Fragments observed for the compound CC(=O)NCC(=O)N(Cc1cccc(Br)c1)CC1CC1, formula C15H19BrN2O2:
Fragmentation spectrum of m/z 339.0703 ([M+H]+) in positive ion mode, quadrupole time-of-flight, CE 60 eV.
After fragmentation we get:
30-100%: 168.965 | 5-30%: 90.047, 89.040
Collision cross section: 168.8
